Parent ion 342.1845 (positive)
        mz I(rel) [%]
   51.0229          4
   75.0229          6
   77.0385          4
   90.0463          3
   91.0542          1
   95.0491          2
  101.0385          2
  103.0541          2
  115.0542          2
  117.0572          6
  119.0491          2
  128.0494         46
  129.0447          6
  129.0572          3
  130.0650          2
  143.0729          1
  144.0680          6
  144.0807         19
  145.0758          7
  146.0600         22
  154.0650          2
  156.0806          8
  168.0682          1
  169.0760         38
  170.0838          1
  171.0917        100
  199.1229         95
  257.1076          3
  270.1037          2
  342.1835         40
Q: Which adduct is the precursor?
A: [M]+
Q: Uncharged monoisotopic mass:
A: 342.1844
Q: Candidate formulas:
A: C12H31N4O3PS (-1.2 ppm), C22H22N4 (+1.8 ppm), C18H27FO5 (+2.3 ppm), C12H20F2N10 (+2.9 ppm), C16H32F2OS2 (-3.6 ppm); 22 CHNOPSFCl formulas within 5 ppm
Q: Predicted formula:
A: C22H22N4
Q: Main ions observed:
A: 171.0917 C11H11N2+, 169.0760 C11H9N2+, 156.0806 C11H10N+, 145.0758 C9H9N2+, 128.0494 C9H6N+
Q: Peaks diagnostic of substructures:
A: 77.0385 = phenyl
Q: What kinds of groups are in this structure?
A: benzene ring; pyridine
Q: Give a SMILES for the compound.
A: CCn1c(=NN=c2ccc3ccccc3n2CC)ccc2ccccc21
Q: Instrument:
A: Orbitrap ID-X, MSn scans merged into one pseudo-MS2
Q: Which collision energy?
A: merged NCE 20/40/45/60
